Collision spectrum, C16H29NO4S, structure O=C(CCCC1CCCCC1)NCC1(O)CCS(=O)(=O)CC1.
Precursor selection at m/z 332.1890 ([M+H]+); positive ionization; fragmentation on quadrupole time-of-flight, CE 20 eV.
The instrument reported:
ABUNDANT: 135.1174, 162.0589, 314.1789, 332.1893
LESS ABUNDANT: 153.1276, 180.0694
LOW ABUNDANCE: 93.0699, 107.0859, 164.0560
